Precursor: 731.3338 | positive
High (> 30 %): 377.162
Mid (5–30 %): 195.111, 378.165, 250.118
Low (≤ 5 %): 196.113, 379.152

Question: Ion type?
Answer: [2M+Na]+
Question: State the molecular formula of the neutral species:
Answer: C16H26N4O3S
Question: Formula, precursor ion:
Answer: C32H52N8NaO6S2+
Question: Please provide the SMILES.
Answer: COCCN1CCCN(C(=O)NCC(C)c2ncc(C)s2)CC1=O
Question: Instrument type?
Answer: Bruker timsTOF Pro 2
Question: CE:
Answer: 60 eV
Question: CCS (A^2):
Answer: 271.1
